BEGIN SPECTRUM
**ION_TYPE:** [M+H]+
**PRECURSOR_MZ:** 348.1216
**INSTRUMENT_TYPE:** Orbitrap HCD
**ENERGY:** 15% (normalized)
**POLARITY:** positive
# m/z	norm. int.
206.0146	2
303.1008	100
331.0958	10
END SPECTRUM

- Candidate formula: C16H18ClN5O2
- Annotated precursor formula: C16H19ClN5O2+
- What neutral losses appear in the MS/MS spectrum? H3N (ammonia) to 331.0958, CH3NO (formamide (or NH3 + CO)) to 303.1008
- Propose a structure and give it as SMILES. NC(=O)C1(NC(=O)c2cnn(-c3ccc(Cl)cc3)n2)CCCCC1
